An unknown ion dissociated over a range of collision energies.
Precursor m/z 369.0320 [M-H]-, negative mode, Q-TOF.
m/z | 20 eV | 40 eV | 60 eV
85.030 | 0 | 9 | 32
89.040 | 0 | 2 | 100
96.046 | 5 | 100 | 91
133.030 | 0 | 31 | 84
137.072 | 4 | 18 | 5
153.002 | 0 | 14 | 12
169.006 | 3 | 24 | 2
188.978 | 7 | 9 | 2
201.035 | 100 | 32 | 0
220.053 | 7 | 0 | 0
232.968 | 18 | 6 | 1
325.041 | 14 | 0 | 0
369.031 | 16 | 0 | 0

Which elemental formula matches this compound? C15H15ClN2O5S. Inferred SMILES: Cc1noc(C2CC2)c1NS(=O)(=O)c1cc(Cl)cc(C(=O)O)c1C. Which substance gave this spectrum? 5-chloro-3-[(5-cyclopropyl-3-methyl-1,2-oxazol-4-yl)sulfamoyl]-2-methylbenzoic acid.
